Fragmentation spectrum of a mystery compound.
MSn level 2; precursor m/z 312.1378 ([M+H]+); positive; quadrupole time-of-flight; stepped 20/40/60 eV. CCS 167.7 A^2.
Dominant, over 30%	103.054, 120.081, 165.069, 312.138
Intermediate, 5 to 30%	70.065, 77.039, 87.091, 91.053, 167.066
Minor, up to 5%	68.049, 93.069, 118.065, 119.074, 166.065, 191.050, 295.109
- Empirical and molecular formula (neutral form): C14H21N3O3S
- Annotation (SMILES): CS(=O)(=O)NC1CCN(C(=O)C(N)Cc2ccccc2)C1
- Best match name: N-[1-(2-amino-3-phenylpropanoyl)pyrrolidin-3-yl]methanesulfonamide
